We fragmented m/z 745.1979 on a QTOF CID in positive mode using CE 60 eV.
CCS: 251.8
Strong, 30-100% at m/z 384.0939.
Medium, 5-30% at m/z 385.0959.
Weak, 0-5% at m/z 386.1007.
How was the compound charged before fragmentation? [2M+Na]+. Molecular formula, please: C18H14F3N3O2.
